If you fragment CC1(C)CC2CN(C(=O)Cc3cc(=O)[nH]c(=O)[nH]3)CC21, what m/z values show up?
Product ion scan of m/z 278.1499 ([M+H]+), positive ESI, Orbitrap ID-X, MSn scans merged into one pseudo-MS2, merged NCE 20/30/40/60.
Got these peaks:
big peaks [above 30% of base peak]: [67.0541 [C5H7+], 109.1011 [C8H13+], 278.1501 [C14H20N3O3+]]
mid-size peaks [5-30%]: [98.0235, 126.1276 [C8H16N+], 152.1070 [C9H14NO+], 153.0294 [C6H5N2O3+], 261.1233 [C14H17N2O3+]]
